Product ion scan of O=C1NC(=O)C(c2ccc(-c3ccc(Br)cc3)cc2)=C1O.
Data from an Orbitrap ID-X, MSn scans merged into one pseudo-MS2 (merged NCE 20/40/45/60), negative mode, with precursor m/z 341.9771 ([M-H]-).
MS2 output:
BIG PEAKS, over 30%: 78.9186 [Br-] / 270.9754 [C14H8BrO-] / 341.9754 [C16H9BrNO3-]
SMALL PEAKS, up to 5%: 269.9915 [C14H9BrN-]
